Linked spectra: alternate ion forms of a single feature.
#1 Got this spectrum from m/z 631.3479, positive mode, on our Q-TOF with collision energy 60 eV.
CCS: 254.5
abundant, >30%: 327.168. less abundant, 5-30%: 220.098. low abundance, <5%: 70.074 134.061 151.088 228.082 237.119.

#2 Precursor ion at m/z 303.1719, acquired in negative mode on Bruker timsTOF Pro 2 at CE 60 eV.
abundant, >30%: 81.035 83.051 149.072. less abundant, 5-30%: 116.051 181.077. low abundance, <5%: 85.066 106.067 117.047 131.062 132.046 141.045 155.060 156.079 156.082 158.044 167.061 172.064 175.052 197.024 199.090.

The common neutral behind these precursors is 304.1793 from 631.3479 as [2M+Na]+, 304.1792 from 303.1719 as [M-H]-.
Q: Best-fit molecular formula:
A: C17H24N2O3
Q: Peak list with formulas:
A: from the [M-H]- precursor, 156.082 C11H10N-, 149.072 C8H9N2O-, 116.051 C8H6N-, 83.051 C5H7O-, 81.035 C5H5O-
Q: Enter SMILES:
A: CCC(OC1CCCC1)C(=O)Nc1cc(C(N)=O)ccc1C
